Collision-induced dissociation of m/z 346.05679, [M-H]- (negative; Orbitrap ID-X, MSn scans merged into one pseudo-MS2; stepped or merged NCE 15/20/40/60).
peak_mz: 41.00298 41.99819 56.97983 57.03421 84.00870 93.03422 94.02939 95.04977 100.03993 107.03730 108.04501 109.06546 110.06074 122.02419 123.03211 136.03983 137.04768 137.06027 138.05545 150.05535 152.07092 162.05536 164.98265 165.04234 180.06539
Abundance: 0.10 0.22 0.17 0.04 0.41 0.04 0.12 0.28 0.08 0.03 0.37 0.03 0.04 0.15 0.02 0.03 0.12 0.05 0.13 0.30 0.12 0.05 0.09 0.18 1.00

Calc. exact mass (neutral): 347.0650
Formula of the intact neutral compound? C17H17NO3S2
Double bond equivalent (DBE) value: 10
Assigned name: N-(2-{[2,2'-bithiophene]-5-yl}-2-hydroxyethyl)-2,5-dimethylfuran-3-carboxamide
SMILES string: Cc1cc(C(=O)NCC(O)c2ccc(-c3cccs3)s2)c(C)o1
